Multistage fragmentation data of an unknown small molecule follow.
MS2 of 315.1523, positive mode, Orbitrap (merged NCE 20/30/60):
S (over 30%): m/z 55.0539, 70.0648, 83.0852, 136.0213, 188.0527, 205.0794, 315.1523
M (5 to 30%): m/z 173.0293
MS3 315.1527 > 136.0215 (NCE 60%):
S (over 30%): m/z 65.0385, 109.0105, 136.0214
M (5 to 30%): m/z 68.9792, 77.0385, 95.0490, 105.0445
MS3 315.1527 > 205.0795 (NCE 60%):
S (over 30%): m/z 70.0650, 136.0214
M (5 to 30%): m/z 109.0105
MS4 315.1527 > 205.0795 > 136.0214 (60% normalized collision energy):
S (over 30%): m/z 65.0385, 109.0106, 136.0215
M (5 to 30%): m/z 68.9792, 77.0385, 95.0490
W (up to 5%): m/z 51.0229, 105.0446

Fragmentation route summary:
C18H23N2OS+ -(C11H17NO)-> C7H6NS+
C18H23N2OS+ -(C7H10O)-> C11H13N2S+ -(C4H7N)-> C7H6NS+
Adduct	[M+H]+
Formula	C18H22N2OS
Smiles	O=C(C1CCCCC1)N1CCCC1c1nc2ccccc2s1
